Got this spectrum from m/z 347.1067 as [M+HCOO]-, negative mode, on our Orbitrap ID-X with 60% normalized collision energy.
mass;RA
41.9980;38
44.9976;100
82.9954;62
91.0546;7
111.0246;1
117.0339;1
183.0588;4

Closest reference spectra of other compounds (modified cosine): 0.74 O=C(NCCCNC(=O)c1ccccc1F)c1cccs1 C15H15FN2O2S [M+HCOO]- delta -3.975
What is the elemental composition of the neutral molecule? C16H18N2O2S
Identify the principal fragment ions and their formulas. 91.0546 C7H7-; 82.9954 C4H3S-; 41.9980 CNO-
Groups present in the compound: amide; benzene ring; thiophene
Write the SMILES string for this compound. O=C(Cc1ccccc1)NCCCNC(=O)c1cccs1
